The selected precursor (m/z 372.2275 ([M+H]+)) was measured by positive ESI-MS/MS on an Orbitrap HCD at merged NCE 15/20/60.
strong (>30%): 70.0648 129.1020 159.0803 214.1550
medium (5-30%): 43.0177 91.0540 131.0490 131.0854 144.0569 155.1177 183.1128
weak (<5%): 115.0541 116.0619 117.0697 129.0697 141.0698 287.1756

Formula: C21H29N3O3
Smiles: CCc1oc2ccccc2c1CN(C)C(=O)C1CCCN1C(=O)NC(C)C
